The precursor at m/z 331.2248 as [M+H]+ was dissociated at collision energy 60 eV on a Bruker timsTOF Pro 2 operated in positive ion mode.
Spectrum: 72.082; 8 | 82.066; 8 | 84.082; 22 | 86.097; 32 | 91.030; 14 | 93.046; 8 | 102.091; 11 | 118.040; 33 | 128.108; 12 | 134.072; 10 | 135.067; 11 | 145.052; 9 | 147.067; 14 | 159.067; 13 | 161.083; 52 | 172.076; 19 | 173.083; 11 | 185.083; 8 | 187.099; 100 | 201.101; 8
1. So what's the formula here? C17H26N6O
2. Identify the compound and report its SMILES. CCN1CCOC(CN2CCN(c3nc(C)cc(C#N)n3)CC2)C1
3. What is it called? 2-{4-[(4-ethylmorpholin-2-yl)methyl]piperazin-1-yl}-6-methylpyrimidine-4-carbonitrile
